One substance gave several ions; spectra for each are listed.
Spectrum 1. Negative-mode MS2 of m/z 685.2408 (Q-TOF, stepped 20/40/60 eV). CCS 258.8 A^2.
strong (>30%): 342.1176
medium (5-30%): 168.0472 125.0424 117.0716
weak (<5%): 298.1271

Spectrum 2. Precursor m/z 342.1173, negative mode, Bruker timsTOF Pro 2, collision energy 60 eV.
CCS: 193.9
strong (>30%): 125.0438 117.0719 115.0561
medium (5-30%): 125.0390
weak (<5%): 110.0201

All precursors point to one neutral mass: 343.1240 from 685.2408 as [2M-H]-, 343.1246 from 342.1173 as [M-H]-.
1. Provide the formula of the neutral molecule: C19H21NO3S
2. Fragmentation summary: from the [2M-H]- precursor, 342.1176 C19H20NO3S-; 298.1271 C18H20NOS-; 168.0472 C8H10NOS-; 125.0424 C7H9S-; 117.0716 C9H9-
3. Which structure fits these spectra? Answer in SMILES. CCc1sc(C(=O)N2CC(C(=O)O)C(c3ccccc3)C2)cc1C
4. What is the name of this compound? rac-(3R,4R)-1-(5-ethyl-4-methylthiophene-2-carbonyl)-4-phenylpyrrolidine-3-carboxylic acid
